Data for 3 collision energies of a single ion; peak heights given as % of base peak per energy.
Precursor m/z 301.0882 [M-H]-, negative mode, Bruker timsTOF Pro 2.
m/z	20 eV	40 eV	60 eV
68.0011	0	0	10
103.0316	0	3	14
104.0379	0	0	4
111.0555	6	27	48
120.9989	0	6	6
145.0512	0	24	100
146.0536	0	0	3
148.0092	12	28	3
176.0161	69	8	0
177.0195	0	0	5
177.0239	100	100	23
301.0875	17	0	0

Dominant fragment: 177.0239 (C7H5N4S-) at low energy, 145.0512 (C7H5N4-) at high energy.
Question: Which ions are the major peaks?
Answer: 177.0239 C7H5N4S-, 145.0512 C7H5N4-, 111.0555 C5H7N2O-, 68.0011 C2N2O-
Question: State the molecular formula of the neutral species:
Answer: C13H14N6OS
Question: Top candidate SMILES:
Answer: CC(C)c1nc(CSc2n[nH]c(-c3cccnc3)n2)no1
